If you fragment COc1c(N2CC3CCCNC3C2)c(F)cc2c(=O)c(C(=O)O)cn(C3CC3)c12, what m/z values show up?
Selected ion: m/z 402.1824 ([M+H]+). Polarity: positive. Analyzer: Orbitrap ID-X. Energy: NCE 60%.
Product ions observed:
{82.065, 0.39}
{96.080, 0.96}
{110.096, 1.00}
{205.041, 0.50}
{207.056, 0.35}
{216.069, 0.41}
{217.040, 0.39}
{217.077, 0.45}
{219.057, 0.50}
{220.064, 0.35}
{231.093, 0.57}
{245.072, 0.42}
